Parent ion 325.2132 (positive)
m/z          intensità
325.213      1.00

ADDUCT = [M+H]+
NEUTRAL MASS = 324.2062
FORMULA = C18H24N6
INSTRUMENT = Orbitrap ID-X
COLLISION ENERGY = 20% (normalized)
